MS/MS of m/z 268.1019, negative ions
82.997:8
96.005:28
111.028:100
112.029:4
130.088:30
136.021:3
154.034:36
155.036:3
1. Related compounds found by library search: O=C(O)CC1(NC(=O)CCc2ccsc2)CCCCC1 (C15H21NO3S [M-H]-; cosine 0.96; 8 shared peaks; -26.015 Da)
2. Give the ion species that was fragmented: [M-H]-
3. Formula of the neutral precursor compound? C13H19NO3S
4. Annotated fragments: 154.034 C7H8NOS-, 130.088 C6H12NO2-, 111.028 C6H7S-, 96.005 C5H4S-, 82.997 C4H3S-
5. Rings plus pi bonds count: 5
6. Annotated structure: O=C(CCc1ccsc1)NC(C)(CC)CC(=O)O
7. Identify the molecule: 3-methyl-3-[3-(thiophen-3-yl)propanamido]pentanoic acid
8. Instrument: Bruker timsTOF Pro 2
9. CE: 40 eV
10. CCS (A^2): 165.2
